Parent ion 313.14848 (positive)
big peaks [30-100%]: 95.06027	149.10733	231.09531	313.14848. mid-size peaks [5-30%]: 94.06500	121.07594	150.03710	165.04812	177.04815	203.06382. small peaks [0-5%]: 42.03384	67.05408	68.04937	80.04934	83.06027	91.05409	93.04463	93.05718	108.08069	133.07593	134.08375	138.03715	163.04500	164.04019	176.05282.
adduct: [M+H]+
formula: C17H20N4S
precursor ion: C17H21N4S+
rdbe: 10
smiles: N1(c2nc3c(C)cccc3s2)CCCCC1c1cnn(C)c1
instrument: Orbitrap ID-X
collision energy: stepped or merged NCE 20/30/60
